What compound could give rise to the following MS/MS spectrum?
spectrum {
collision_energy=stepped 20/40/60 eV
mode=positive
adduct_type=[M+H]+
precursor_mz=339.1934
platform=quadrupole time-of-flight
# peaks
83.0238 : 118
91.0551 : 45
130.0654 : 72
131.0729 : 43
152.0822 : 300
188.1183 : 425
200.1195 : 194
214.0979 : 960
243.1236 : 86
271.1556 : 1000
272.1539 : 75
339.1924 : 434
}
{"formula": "C18H22N6O", "smiles": "Cc1ccccc1-c1cc(NC(=O)NCCCn2ccnc2)n(C)n1"}
